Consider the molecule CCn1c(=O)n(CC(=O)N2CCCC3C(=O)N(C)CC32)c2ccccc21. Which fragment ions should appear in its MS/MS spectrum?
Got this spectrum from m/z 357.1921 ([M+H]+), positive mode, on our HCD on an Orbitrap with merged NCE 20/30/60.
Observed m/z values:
- TALL (over 30%): 175.087 [C10H11N2O+], 203.082 [C11H11N2O2+]
- MEDIUM (5 to 30%): 119.060 [C7H7N2+], 147.055 [C8H7N2O+], 147.092 [C9H11N2+]
- SHORT (up to 5%): 357.192 [C19H25N4O3+]
